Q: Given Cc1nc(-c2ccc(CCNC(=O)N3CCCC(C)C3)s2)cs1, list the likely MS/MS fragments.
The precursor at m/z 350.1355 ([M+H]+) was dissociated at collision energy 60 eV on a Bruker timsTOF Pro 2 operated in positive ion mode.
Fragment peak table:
INTENSE, >30% | 100.113 [C6H14N+]; 123.027; 134.019
MODERATE, 5-30% | 83.086 [C6H11+]; 84.081 [C5H10N+]; 98.097 [C6H12N+]; 121.011; 126.092 [C7H12NO+]; 166.999; 194.010 [C9H8NS2+]; 195.017 [C9H9NS2+]; 208.026 [C10H10NS2+]
Collision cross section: 176.5
